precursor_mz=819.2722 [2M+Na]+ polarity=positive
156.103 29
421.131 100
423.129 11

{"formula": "C20H22N4O3S", "instrument": "Bruker timsTOF Pro 2", "collision_energy": "60 eV", "ccs": "282.1"}
